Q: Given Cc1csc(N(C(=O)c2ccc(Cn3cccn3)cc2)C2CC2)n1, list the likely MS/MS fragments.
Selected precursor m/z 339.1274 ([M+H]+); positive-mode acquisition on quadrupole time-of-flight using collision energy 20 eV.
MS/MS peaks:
157.0757 → 4
185.0722 → 100
224.1195 → 11
243.0959 → 5
271.0908 → 66
339.1279 → 52
